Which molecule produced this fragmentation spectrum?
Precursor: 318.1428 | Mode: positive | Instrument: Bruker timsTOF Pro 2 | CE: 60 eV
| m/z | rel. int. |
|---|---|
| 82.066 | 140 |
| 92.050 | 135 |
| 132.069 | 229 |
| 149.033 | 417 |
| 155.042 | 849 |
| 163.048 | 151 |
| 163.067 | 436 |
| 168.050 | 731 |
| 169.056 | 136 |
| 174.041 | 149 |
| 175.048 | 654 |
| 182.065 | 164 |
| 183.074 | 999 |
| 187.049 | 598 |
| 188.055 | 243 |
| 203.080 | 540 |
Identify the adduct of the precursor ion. [M+H]+. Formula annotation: C14H18F3N3O2. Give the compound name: cyclopropylmethyl 4-[5-(trifluoromethyl)-1H-imidazol-2-yl]piperidine-1-carboxylate. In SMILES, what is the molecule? O=C(OCC1CC1)N1CCC(c2ncc(C(F)(F)F)[nH]2)CC1.
